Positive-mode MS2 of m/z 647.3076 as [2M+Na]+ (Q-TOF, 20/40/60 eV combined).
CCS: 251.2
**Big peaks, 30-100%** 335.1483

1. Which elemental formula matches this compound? C17H20N4O2
2. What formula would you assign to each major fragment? 335.1483 C17H20N4NaO2+
